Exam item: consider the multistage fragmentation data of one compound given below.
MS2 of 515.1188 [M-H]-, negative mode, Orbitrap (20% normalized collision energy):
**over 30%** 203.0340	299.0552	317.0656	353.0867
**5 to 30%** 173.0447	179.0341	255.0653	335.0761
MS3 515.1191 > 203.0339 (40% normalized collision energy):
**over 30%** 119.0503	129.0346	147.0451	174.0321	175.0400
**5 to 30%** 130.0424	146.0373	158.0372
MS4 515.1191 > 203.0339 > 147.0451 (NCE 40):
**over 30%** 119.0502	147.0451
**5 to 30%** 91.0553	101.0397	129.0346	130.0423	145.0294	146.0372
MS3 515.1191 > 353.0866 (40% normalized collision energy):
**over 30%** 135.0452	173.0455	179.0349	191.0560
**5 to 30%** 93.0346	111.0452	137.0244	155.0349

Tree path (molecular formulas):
C25H23O12- -(C14H16O8)-> C11H7O4- -(C2O2)-> C9H7O2-
C25H23O12- -(C9H6O3)-> C16H17O9-
1. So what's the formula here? C25H24O12
2. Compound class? Organic oxygen compounds / Organooxygen compounds
3. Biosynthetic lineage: Shikimates and Phenylpropanoids > Phenylpropanoids (C6-C3) > Cinnamic acids and derivatives
4. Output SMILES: c1cc(O)c(O)cc1C=CC(=O)OC1C(O)CC(OC(=O)C=Cc2ccc(O)c(O)c2)(C(=O)O)CC1O
5. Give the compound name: 1,4-Dicaffeoylquinic acid
